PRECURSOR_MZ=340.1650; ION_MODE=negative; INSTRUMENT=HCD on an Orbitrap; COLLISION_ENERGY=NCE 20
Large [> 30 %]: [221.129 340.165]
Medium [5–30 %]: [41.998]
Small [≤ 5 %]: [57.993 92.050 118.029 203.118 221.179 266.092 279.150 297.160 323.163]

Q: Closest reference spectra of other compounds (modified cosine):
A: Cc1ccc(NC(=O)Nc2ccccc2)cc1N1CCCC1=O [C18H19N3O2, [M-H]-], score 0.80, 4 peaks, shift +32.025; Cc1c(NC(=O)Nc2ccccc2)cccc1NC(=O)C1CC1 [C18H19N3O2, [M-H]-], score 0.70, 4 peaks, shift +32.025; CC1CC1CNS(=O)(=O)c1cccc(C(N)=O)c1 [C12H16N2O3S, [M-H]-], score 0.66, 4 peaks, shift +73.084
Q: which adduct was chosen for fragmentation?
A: [M-H]-
Q: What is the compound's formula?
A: C19H23N3O3
Q: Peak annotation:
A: 323.163 C19H21N3O2-, 221.129 C12H17N2O2-, 92.050 C6H6N-, 41.998 CNO-
Q: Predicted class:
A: Benzenoids > Benzene and substituted derivatives > N-phenylureas
Q: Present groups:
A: amide; urea; benzene ring
Q: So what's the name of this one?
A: Nexturastat A
Q: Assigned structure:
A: c1cc(C(=O)NO)ccc1CN(CCCC)C(=O)Nc1ccccc1
